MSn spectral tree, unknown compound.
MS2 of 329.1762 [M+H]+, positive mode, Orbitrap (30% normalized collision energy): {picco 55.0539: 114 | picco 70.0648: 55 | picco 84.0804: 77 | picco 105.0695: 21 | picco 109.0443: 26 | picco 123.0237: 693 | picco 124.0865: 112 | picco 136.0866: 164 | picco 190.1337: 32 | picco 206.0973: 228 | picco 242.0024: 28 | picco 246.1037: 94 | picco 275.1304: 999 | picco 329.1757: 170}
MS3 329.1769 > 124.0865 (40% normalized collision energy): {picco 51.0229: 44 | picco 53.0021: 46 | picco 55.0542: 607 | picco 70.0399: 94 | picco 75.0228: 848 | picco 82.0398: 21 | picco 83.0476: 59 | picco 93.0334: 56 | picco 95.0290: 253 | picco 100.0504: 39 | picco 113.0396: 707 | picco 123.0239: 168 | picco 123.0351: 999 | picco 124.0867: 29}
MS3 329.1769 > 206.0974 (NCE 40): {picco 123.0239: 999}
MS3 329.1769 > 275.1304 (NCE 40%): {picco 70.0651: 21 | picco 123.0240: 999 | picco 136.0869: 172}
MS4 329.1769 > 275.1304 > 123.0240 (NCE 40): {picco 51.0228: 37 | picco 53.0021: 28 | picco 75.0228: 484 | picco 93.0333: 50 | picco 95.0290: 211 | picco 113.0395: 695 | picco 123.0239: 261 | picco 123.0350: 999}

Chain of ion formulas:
C18H22FN4O+ -(C12H12FNO)-> C6H10N3+
C18H22FN4O+ -(C6H9N3)-> C12H13FNO+
C18H22FN4O+ -(C4H6)-> C14H16FN4O+ -(C7H12N4)-> C7H4FO+
formula	C18H21FN4O
smiles	O=C(c1ccccc1F)N1CCCCC1c1nncn1CC1CC1
name	2-[4-(CYCLOPROPYLMETHYL)-4H-1,2,4-TRIAZOL-3-YL]-1-(2-FLUOROBENZOYL)PIPERIDINE
